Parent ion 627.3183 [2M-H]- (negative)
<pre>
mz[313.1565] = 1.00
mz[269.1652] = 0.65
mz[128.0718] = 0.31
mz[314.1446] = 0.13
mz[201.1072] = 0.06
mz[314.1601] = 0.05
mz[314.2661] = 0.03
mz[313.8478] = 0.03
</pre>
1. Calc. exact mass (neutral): 314.1630
2. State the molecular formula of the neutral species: C18H22N2O3
3. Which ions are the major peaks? 313.1565 C18H21N2O3-; 269.1652 C17H21N2O-; 128.0718 C6H10NO2-
4. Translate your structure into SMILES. Cc1cccc2c(CCC(=O)N3CCC(C)(C(=O)O)C3)c[nH]c12
5. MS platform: Bruker timsTOF Pro 2
6. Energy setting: 60 eV
7. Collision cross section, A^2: 242.2
